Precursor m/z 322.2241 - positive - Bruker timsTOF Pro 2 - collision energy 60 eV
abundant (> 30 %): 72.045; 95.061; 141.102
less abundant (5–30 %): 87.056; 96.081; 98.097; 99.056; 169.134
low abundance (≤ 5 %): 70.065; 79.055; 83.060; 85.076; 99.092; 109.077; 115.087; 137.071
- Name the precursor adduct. [M+H]+
- What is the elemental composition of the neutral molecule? C16H27N5O2
- Candidate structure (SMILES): CN(C)C(=O)N1CCN(C(=O)CCc2cnn(C)c2)C(C)(C)C1
